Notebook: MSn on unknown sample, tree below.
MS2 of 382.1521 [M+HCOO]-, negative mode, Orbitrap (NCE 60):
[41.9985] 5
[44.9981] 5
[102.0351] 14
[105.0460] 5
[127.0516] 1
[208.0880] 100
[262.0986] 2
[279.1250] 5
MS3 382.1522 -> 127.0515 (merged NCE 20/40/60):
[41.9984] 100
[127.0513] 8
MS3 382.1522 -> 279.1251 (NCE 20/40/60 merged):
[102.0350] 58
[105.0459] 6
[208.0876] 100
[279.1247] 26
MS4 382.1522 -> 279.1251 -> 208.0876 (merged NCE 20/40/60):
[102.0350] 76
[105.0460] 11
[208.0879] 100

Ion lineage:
C19H20N5O4- -(C14H13N3O2)-> C5H7N2O2-
C19H20N5O4- -(C3H5NO3)-> C16H15N4O- -(C3H5NO)-> C13H10N3-
1. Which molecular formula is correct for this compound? C18H19N5O2
2. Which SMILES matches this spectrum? CNC(=O)NCCC(=O)Nc1ccc(-n2ncc3ccccc32)cc1
3. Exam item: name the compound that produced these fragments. N-[4-(1H-indazol-1-yl)phenyl]-3-[(methylcarbamoyl)amino]propanamide
